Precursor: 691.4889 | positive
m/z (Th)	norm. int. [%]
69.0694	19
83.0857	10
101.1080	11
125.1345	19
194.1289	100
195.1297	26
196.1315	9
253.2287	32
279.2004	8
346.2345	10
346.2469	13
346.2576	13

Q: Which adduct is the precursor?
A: [2M+H]+
Q: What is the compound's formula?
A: C20H31N3O2
Q: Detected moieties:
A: amide; piperidine
Q: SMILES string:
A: CC(C)C1CCC(C(=O)N2CCC(NC(=O)c3ccc[nH]3)CC2)CC1
Q: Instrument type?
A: Bruker timsTOF Pro 2
Q: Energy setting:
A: 60 eV
Q: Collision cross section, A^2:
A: 279.4
